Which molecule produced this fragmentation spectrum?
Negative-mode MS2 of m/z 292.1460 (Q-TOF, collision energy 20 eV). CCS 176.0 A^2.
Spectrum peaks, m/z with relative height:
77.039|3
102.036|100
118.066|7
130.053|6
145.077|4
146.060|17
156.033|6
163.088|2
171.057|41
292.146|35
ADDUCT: [M-H]-
NEUTRAL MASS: 293.1528
PRECURSOR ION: C18H18N3O-
FRAGMENTS: 171.057 C10H7N2O-, 146.060 C9H8NO-, 102.036 C7H4N-
FORMULA: C18H19N3O
RDBE: 11
GROUPS: nitrile, urea, benzene ring
SMILES: CC(NC(=O)NC(C)c1ccc(C#N)cc1)c1ccccc1
NAME: 3-[1-(4-cyanophenyl)ethyl]-1-(1-phenylethyl)urea
